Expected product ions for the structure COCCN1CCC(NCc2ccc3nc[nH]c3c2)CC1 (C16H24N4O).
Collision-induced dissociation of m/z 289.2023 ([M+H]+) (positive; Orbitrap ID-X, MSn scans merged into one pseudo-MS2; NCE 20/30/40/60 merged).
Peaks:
| m/z | rel. int. | ion |
|---|---|---|
| 55.054 | 6 | C4H7+ |
| 59.049 | 7 | C3H7O+ |
| 95.049 | 11 | C6H7O+ |
| 104.049 | 10 |  |
| 131.060 | 100 | C8H7N2+ |
| 142.123 | 40 | C8H16NO+ |
| 159.149 | 46 | C8H19N2O+ |
| 289.203 | 25 | C16H25N4O+ |
